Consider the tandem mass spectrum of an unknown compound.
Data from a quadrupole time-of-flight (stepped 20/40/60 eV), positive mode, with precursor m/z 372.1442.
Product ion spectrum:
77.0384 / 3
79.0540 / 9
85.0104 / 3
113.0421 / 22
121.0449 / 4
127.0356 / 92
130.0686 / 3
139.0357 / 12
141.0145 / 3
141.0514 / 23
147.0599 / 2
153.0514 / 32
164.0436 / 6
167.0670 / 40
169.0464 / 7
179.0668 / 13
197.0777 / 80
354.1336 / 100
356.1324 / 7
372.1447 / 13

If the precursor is [M+H]+, then M = 372.1442 - 1.0073 = 371.1369 Da.
Exam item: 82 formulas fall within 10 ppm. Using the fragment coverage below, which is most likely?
C16H17F4N5O 0.0 ppm, 92%
C18H23F2NO3S +0.7 ppm, 97%
C12H24F2N5O2PS +3.5 ppm, 93%
Of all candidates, C18H23F2NO3S explains the product ions best (+0.7 ppm, RDBE 7).
Interpreting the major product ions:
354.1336 C18H22F2NO2S+, loss of water (H2O)
197.0777 C11H11F2O+, loss of C7H13NO2S
167.0670 C10H9F2+, loss of C8H15NO3S
153.0514 C9H7F2+, loss of C9H17NO3S
127.0356 C7H5F2+, loss of C11H19NO3S
Fragment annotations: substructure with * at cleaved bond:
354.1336 *C1(CNC(=O)C2(c3ccc(F)cc3F)CCOCC2)CCSCC1
197.0777 *C1(c2ccc(F)cc2F)CCOCC1
Everything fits O=C(NCC1(O)CCSCC1)C1(c2ccc(F)cc2F)CCOCC1, a C18H23F2NO3S molecule.
